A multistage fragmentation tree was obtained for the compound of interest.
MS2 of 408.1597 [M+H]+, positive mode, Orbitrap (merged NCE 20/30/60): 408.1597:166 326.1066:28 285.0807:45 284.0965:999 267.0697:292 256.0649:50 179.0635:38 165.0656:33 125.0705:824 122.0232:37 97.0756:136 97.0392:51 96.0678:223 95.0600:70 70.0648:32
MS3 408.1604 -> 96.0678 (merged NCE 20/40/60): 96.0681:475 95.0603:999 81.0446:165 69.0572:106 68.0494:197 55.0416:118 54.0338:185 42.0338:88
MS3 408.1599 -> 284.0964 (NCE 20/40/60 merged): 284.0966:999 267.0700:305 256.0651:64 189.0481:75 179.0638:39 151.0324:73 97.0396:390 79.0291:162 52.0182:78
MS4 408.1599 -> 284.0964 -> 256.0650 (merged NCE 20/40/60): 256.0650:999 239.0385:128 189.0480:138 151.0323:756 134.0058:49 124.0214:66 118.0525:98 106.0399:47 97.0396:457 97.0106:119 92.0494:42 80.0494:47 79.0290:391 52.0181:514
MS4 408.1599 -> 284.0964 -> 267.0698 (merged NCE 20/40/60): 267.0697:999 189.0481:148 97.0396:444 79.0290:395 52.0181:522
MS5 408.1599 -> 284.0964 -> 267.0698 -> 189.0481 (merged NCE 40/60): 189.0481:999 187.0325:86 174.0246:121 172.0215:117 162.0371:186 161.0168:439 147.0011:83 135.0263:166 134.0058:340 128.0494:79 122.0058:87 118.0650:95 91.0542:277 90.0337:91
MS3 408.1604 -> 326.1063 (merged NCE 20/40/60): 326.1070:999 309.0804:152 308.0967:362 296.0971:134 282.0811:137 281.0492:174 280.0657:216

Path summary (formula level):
C20H22N7OS+ -(C15H14N5OS)-> C5H8N2+
C20H22N7OS+ -(C6H8N2O)-> C14H14N5S+ -(C2H4)-> C12H10N5S+
C20H22N7OS+ -(C6H8N2O)-> C14H14N5S+ -(H3N)-> C14H11N4S+ -(C4H2N2)-> C10H9N2S+
C20H22N7OS+ -(C4H6N2)-> C16H16N5OS+
Formula: C20H21N7OS
Smiles: Cn1cc(C(CO)Nc2nc(-c3cnccn3)nc3sc4c(c23)CCCC4)cn1
